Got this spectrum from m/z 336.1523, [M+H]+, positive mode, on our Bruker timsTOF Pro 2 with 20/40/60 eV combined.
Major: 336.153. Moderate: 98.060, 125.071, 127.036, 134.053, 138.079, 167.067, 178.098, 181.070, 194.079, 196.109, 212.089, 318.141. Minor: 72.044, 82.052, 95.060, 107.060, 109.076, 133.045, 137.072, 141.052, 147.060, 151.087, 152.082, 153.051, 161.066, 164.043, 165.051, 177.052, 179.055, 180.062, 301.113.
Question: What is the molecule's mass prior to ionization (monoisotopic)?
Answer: 335.1445
Question: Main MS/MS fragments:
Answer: 212.089 C11H12F2NO+, 167.067 C10H9F2+, 138.079 C7H10N2O+, 127.036 C7H5F2+, 125.071 C6H9N2O+
Question: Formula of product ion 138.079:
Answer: C7H10N2O+
Question: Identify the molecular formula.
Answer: C17H19F2N3O2
Question: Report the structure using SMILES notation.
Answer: CCc1cc(O)nc(CN2CC(O)CC2c2cc(F)ccc2F)n1
Question: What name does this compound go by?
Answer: 2-{[2-(2,5-difluorophenyl)-4-hydroxypyrrolidin-1-yl]methyl}-6-ethylpyrimidin-4-ol
